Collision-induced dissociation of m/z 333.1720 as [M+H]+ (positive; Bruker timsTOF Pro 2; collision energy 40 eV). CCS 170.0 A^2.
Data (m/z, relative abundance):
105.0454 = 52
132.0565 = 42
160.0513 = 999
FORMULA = C20H20N4O
SMILES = Cc1nn2cccnc2c1C(=O)NCC1CC12CCc1ccccc12
